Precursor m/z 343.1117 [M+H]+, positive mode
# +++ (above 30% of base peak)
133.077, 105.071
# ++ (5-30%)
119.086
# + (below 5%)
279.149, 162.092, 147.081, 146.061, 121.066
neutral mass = 342.1038
formula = C18H18N2O3S
fragments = 133.077 C8H9N2+, 105.071 C8H9+
smiles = Cc1ccc(-c2noc(CS(=O)(=O)Cc3cccc(C)c3)n2)cc1
instrument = Bruker timsTOF Pro 2
collision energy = 20 eV
ccs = 172.5
